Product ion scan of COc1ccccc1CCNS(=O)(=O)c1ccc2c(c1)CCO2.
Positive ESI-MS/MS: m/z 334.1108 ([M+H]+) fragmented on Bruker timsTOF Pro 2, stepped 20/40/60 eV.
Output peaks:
large, 30-100%: 135.0813
medium, 5-30%: 77.0392, 79.0546, 91.0547, 103.0549, 105.0703, 119.0497, 135.0446, 183.0116
Ion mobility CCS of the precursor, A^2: 172.1
